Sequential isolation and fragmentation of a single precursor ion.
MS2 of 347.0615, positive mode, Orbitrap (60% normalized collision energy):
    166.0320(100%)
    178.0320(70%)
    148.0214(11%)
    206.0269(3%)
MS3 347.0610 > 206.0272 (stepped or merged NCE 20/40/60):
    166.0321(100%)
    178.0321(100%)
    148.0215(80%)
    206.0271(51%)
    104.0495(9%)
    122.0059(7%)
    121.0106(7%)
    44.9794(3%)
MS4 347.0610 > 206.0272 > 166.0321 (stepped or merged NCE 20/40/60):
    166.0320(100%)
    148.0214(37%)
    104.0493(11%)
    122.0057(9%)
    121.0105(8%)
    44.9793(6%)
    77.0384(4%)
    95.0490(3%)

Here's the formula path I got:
C17H16ClN2O2S+ -(C7H8ClN)-> C10H8NO2S+ -(C2O)-> C8H8NOS+
Question: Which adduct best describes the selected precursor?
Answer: [M+H]+
Question: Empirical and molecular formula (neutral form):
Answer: C17H15ClN2O2S
Question: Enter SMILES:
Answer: Cc1cc2c(=O)n(CC(=O)Nc3cc(Cl)ccc3C)ccc2s1
